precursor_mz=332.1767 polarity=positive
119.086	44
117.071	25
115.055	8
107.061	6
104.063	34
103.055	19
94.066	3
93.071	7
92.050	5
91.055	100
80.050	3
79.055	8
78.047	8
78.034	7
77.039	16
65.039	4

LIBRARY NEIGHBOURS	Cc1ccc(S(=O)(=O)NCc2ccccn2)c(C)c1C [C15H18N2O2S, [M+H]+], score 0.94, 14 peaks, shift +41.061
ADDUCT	[M+H]+
FORMULA	C21H21N3O
GROUPS	amide; benzene ring; pyridine
NAME	N-[(4-ethylphenyl)methyl]-N-[(pyridin-3-yl)methyl]pyridine-2-carboxamide
SMILES	CCc1ccc(CN(Cc2cccnc2)C(=O)c2ccccn2)cc1
INSTRUMENT	Bruker timsTOF Pro 2
COLLISION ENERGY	60 eV
CCS	181.4
